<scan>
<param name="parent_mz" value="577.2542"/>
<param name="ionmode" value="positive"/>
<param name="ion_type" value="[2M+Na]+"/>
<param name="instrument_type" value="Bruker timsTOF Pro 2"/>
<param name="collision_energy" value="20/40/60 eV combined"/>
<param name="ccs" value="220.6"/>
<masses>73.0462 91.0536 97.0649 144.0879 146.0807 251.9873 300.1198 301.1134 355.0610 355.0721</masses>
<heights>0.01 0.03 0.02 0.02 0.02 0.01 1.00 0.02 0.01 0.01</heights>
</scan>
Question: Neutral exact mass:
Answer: 277.1314
Question: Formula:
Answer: C15H19NO4
Question: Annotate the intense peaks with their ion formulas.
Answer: 300.1198 C15H19NNaO4+
Question: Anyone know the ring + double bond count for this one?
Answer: 7
Question: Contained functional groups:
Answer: carboxylic acid; amide; benzene ring; morpholine
Question: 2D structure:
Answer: Cc1ccccc1CC(=O)N1CC(C)OC(C(=O)O)C1
